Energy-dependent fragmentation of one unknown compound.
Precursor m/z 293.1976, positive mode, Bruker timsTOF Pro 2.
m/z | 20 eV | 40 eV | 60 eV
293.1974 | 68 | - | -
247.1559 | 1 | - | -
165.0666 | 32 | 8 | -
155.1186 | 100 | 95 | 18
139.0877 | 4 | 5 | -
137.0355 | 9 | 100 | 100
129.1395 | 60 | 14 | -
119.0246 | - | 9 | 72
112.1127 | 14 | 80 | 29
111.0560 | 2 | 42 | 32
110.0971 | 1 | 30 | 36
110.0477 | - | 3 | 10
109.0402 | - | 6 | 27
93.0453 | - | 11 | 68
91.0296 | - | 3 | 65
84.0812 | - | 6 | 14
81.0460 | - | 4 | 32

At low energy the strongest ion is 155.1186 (C8H15N2O+), but at high energy 137.0355 (C6H5N2O2+) outgrows it.
{"adduct": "[M+H]+", "fragments": "165.0666 C8H9N2O2+; 155.1186 C8H15N2O+; 137.0355 C6H5N2O2+; 129.1395 C7H17N2+; 119.0246 C6H3N2O+; 112.1127 C7H14N+; 111.0560 C5H7N2O+; 110.0971 C7H12N+", "formula": "C15H24N4O2", "smiles": "CCOc1ncccc1NC(=O)NCC1CCCN(C)C1"}
